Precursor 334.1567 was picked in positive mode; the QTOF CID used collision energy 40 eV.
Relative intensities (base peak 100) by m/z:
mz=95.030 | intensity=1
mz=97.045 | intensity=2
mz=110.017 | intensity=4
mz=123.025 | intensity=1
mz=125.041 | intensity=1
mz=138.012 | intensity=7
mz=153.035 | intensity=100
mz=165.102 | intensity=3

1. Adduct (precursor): [M+H]+
2. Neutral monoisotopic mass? 333.1489
3. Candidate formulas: C9H22ClF2N7O2 (+0.8 ppm), C17H20FN3O3 (+1.7 ppm), C8H25FN7O2PS (-5.4 ppm), C17H23ClF3N (+6.9 ppm); 48 CHNOPSFCl formulas within 10 ppm
4. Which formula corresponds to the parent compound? C17H20FN3O3
5. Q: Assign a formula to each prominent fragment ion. 153.035 C8H6FO2+
6. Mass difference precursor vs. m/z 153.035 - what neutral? C9H15N3O
7. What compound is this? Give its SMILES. COc1cccc(F)c1C(=O)NC1CCC(Cc2nnc(C)o2)C1
